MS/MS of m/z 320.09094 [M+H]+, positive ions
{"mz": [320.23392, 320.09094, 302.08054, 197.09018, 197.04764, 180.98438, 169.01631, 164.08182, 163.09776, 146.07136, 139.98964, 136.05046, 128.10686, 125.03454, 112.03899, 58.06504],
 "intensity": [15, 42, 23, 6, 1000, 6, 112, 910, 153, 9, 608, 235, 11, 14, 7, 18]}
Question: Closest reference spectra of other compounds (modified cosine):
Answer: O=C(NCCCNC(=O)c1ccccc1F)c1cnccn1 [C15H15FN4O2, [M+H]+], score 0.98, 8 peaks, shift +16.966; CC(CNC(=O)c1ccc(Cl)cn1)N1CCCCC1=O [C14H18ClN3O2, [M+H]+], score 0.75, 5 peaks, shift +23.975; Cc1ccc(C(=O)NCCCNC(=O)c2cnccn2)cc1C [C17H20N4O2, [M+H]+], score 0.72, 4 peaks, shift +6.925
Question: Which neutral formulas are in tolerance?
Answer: C14H14ClN5O2 (+0.2 ppm), C10H19ClFNO7 (+0.8 ppm), C8H15F2N3O8 (+3.0 ppm); 34 CHNOPSFCl formulas within 5 ppm
Question: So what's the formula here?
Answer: C14H14ClN5O2
Question: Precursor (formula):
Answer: C14H15ClN5O2+
Question: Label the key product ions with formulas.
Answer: 197.04764 C9H10ClN2O+; 164.08182 C8H10N3O+; 163.09776 C8H11N4+; 139.98964 C6H3ClNO+; 136.05046 C6H6N3O+
Question: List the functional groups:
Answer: amide; pyridine; aryl chloride
Question: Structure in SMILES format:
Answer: O=C(NCCCNC(=O)c1cccnc1Cl)c1cnccn1
Question: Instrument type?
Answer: Orbitrap ID-X
Question: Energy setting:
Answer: NCE 30%
